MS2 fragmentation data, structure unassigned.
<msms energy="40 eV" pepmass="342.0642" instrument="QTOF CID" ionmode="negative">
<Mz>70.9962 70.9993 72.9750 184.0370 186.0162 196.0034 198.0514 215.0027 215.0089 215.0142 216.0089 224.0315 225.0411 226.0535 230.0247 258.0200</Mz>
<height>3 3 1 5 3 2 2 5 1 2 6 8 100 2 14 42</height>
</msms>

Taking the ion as [M-H]-, the neutral mass is 342.0642 + 1.0073 = 343.0715 Da.
Got 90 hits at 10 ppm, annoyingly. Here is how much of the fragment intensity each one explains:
C13H12F3N5OS 0.0 ppm, 100%
C15H10FN5O4 -0.6 ppm, 98%
C10H13F4N5O2S -3.3 ppm, 98%
C9H19FN5O2PS2 +3.8 ppm, 96%
Spectrum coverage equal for C13H12F3N5OS and C15H10FN5O4. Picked C13H12F3N5OS, 0.0 ppm, RDBE 9.
Interpreting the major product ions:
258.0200 C11H7F3NOS-, loss of C2H4N4
230.0247 C10H7F3NS-, loss of C3H4N4O
216.0089 C9H5F3NS-, loss of C4H6N4O
Everything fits 3-[(1-methyl-1H-1,2,3,4-tetrazol-5-yl)sulfanyl]-1-[4-(trifluoromethyl)phenyl]pyrrolidin-2-one, C13H12F3N5OS, SMILES Cn1nnnc1SC1CCN(c2ccc(C(F)(F)F)cc2)C1=O.
